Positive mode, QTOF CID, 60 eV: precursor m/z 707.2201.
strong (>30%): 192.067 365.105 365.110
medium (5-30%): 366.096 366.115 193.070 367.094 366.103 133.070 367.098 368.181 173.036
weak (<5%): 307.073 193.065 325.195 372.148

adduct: [2M+Na]+
formula: C17H18N4O2S
smiles: CC(C)n1cc(S(=O)(=O)Nc2ccc(-c3ccccc3)cn2)cn1
